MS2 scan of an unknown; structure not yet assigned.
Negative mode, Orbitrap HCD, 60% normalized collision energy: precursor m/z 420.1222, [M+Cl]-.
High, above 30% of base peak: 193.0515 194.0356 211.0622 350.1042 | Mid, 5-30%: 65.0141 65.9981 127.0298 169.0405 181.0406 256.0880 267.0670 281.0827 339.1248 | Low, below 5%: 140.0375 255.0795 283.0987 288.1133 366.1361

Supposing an [M+Cl]- ion, M works out to 420.1222 - 34.9694 = 385.1528 Da.
Exam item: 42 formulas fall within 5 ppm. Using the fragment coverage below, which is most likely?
C17H20ClN9 -0.6 ppm, 77%
C22H19N5O2 -2.8 ppm, 90%
C13H21FN9O2P -3.1 ppm, 90%
C20H18F3N5 +3.6 ppm, 86%
Tied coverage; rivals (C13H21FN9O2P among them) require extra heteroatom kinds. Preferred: C22H19N5O2, -2.8 ppm, RDBE 16.
Reading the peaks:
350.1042 C21H12N5O-, loss of CH7ClO
281.0827 C18H9N4-, loss of C4H10ClNO2
256.0880 C17H10N3-, loss of C5H9ClN2O2
211.0622 C11H7N4O-, loss of C11H12ClNO
194.0356 C11H4N3O-, loss of C11H15ClN2O
193.0515 C11H5N4-, loss of C11H14ClNO2
181.0406 C11H5N2O-, loss of C11H14ClN3O
169.0405 C10H5N2O-, loss of C12H14ClN3O
65.0141 C3HN2-, loss of C19H18ClN3O2
Parts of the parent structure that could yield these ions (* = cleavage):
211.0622 *n1ncc(C(=O)c2cccc(C#N)c2)c1N
194.0356 *c1c(C(=O)c2cccc(C#N)c2)cnn1*
Solution: Acumapimod (C22H19N5O2), SMILES Cc1ccc(C(=O)NC2CC2)cc1-n1ncc(C(=O)c2cccc(C#N)c2)c1N.
